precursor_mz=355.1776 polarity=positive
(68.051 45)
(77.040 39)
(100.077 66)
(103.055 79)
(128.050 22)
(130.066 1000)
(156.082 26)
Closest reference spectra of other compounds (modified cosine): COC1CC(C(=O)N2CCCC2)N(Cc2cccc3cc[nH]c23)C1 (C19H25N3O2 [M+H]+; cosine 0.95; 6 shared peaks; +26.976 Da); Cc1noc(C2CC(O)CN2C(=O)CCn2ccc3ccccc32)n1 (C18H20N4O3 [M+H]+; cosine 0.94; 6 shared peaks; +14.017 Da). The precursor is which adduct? [M+H]+. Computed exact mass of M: 354.1692. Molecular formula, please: C19H22N4O3. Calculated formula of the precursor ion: C19H23N4O3+. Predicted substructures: amide; methoxy; benzene ring; indole; pyrrolidine. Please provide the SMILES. COC1CC(c2nnc(C)o2)N(C(=O)CCn2ccc3ccccc32)C1. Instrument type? Bruker timsTOF Pro 2. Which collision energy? 60 eV.
